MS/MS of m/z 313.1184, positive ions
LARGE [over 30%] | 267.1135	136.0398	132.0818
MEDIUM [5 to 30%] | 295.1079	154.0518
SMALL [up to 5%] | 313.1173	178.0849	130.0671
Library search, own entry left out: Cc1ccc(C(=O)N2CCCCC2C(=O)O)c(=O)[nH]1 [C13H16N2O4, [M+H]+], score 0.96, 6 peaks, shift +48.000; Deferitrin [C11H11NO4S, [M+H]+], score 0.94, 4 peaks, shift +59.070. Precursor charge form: [M+H]+. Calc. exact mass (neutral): 312.1110. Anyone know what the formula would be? C17H16N2O4. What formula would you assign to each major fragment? 295.1079 C17H15N2O3+, 267.1135 C16H15N2O2+, 178.0849 C10H12NO2+, 136.0398 C7H6NO2+, 132.0818 C9H10N+. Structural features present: carboxylic acid, amide, benzene ring, pyridine. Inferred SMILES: Cc1ccc(C(=O)N2Cc3ccccc3CC2C(=O)O)c(=O)[nH]1. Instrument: Bruker timsTOF Pro 2. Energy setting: 20 eV. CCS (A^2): 170.8.
